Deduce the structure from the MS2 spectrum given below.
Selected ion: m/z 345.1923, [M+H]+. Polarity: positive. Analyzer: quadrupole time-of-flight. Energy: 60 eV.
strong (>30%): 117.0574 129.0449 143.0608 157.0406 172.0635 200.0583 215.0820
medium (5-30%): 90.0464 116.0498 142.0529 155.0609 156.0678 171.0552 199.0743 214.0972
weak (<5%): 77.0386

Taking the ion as [M+H]+, the neutral mass is 345.1923 - 1.0073 = 344.1850 Da.
Formula: C18H24N4O3, +0.5 ppm, RDBE 9 (one of 44 candidates at 10 ppm).
Identify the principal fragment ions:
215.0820 C12H11N2O2+, loss of C6H14N2O
200.0583 C11H8N2O2+, loss of C7H17N2O
172.0635 C10H8N2O+, loss of C8H17N2O2
171.0552 C10H7N2O+, loss of C8H18N2O2
156.0678 C10H8N2+, loss of C8H17N2O3
155.0609 C10H7N2+, loss of C8H18N2O3
143.0608 C9H7N2+, loss of C9H18N2O3
142.0529 C9H6N2+, loss of C9H19N2O3
90.0464 C7H6+, loss of C11H19N4O3
Observed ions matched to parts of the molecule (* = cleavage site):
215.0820 *C(=O)c1ccn(-c2cc(C)ccc2OC)n1
156.0678 *c1ccn(-c2cc(C)ccc2*)n1
155.0609 *c1ccn(-c2cc(C)ccc2*)n1
90.0464 *c1ccc(C)cc1*
Spectrum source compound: COc1ccc(C)cc1-n1ccc(C(=O)N2CCN(CCO)CC2)n1, C18H24N4O3.
